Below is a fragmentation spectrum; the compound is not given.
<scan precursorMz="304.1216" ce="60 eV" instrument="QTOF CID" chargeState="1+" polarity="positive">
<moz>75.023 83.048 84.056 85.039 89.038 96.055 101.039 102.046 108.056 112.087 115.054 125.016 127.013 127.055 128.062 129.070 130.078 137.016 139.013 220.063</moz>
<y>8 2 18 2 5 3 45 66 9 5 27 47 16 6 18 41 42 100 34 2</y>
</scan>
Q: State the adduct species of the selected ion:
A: [M+H]+
Q: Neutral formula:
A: C16H18ClN3O
Q: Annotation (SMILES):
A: c1cc(C2(C(=O)Nc3ccnn3CC)CCC2)ccc1Cl
Q: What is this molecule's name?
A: 1-(4-chlorophenyl)-N-(1-ethyl-1H-pyrazol-5-yl)cyclobutane-1-carboxamide
